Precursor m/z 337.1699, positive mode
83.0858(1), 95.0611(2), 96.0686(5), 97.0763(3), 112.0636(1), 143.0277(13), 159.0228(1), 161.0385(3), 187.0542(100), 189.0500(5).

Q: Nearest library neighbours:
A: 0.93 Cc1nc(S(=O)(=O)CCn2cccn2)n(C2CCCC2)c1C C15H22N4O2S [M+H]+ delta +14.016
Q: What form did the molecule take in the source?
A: [M+H]+
Q: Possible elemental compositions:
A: C16H24N4O2S (+1.9 ppm), C13H22F6N2O (-3.0 ppm), C18H22F2N2O2 (-6.9 ppm), C16H21FN4O3 (+8.5 ppm); 43 CHNOPSFCl formulas within 10 ppm
Q: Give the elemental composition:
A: C16H24N4O2S
Q: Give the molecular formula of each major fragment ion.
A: 143.0277 C5H7N2OS+, 96.0686 C5H8N2+
Q: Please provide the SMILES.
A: Cc1nc(S(=O)(=O)CCn2cccn2)n(C2CCCCC2)c1C
Q: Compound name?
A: 1-cyclohexyl-4,5-dimethyl-2-[2-(1H-pyrazol-1-yl)ethanesulfonyl]-1H-imidazole
Q: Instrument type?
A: Bruker timsTOF Pro 2
Q: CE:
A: 40 eV
Q: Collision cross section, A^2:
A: 173.8
